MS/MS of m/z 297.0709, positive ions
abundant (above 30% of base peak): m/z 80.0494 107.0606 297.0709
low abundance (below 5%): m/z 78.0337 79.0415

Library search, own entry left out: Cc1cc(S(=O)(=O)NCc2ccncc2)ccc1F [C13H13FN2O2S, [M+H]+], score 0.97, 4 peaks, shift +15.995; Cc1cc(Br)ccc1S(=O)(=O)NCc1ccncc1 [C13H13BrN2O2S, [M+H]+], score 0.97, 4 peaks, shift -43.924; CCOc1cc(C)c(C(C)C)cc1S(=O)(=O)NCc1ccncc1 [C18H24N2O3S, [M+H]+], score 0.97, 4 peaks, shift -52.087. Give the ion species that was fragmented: [M+H]+. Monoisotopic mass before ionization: 296.0631. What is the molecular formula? C13H13FN2O3S. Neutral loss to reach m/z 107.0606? C7H7FO3S. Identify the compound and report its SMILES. COc1cc(S(=O)(=O)NCc2ccncc2)ccc1F. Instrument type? Bruker timsTOF Pro 2. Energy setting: 20/40/60 eV combined. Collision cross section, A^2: 171.1.
